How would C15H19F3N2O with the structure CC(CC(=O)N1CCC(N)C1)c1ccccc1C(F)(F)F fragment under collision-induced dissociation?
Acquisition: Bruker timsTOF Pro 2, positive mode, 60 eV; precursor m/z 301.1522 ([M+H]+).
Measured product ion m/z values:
30-100%: [133.046]
5-30%: [153.052, 159.043, 127.055, 147.061, 109.046, 146.054, 156.070, 128.063]
0-5%: [115.056, 70.066, 169.078, 103.055, 171.092]
